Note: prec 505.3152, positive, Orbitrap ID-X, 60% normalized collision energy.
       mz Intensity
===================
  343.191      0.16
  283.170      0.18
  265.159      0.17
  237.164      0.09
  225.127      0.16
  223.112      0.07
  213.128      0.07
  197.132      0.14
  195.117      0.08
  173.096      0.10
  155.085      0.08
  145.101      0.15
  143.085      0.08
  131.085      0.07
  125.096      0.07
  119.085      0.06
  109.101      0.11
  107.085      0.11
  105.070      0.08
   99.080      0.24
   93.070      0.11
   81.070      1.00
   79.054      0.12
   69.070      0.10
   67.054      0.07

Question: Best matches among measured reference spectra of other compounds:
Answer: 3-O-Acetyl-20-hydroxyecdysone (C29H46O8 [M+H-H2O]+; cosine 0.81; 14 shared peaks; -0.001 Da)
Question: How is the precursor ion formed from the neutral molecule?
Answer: [M+H-H2O]+
Question: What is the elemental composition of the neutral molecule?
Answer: C29H46O8
Question: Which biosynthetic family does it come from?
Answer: Terpenoids; Steroids; Ecdysteroids
Question: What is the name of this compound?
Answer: 2-O-Acetyl-20-hydroxyecdysone
Question: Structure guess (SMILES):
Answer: CC(=O)OC1CC2(C)C(CC1O)C(=O)C=C1C2CCC2(C)C(C(C)(O)C(O)CCC(C)(C)O)CCC12O
Question: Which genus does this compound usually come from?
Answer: Rhaponticum
